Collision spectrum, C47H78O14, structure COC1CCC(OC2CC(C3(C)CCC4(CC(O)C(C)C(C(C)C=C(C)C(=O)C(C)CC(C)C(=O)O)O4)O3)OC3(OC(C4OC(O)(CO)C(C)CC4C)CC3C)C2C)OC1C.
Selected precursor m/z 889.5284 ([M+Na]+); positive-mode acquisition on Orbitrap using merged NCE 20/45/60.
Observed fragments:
91.0539 39 C7H7+
234.1229 38 C12H19NaO3+
259.1106 50
263.1257 100 C13H20NaO4+
275.1624 66 C15H24NaO3+
286.1220 61
293.1731 67 C15H26NaO4+
